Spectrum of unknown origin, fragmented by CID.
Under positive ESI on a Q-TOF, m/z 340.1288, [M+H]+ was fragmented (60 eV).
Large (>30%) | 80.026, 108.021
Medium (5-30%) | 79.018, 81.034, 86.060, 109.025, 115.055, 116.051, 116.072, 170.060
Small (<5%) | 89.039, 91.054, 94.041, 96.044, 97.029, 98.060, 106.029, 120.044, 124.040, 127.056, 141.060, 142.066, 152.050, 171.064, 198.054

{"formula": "C18H17N3O4", "smiles": "CNC(=O)C1CN(C(=O)c2ccc(COc3ccccc3C#N)o2)C1", "name": "1-{5-[(2-cyanophenoxy)methyl]furan-2-carbonyl}-N-methylazetidine-3-carboxamide"}
